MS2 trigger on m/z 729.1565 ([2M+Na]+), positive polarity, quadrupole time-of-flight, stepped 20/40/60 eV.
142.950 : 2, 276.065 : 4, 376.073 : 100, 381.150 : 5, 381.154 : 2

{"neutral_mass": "353.0834", "formula": "C18H15N3O3S", "smiles": "O=C(CNC(=O)c1ccc(Oc2ccccc2)cc1)Nc1nccs1"}
